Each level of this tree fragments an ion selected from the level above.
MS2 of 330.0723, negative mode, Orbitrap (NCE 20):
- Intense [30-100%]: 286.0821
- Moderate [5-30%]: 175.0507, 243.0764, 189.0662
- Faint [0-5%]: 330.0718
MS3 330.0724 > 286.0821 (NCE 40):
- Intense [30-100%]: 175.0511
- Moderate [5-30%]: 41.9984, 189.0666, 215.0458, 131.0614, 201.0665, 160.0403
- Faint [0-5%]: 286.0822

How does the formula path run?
C15H12N3O6- -(CO2)-> C14H12N3O4-
Q: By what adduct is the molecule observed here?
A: [M-H]-
Q: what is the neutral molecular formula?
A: C15H13N3O6
Q: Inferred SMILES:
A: O=C(O)CNc1cccc2c1C(=O)N(C1CCC(=O)NC1=O)C2=O
Q: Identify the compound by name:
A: Thalidomide-NH-CH2-COOH
